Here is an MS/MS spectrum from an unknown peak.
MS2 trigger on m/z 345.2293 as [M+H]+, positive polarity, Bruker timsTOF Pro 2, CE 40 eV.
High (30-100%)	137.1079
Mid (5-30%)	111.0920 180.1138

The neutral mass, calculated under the [M+H]+ assumption, is 345.2293 - 1.0073 = 344.2220 Da.
Formula: C19H28N4O2, +2.3 ppm, RDBE 8 (one of 22 candidates at 10 ppm).
Proposed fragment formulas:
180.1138 C9H14N3O+, loss of C10H15NO
137.1079 C8H13N2+, loss of C11H16N2O2
111.0920 C6H11N2+, loss of C13H18N2O2
Substructures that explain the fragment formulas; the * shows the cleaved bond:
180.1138 *C(=O)NC(C)c1c(C)nn(C)c1C
137.1079 *C(C)c1c(C)nn(C)c1C
111.0920 *c1c(C)nn(C)c1C
Confirmed: Cc1cccc(OCC(C)NC(=O)NC(C)c2c(C)nn(C)c2C)c1 (C19H28N4O2).
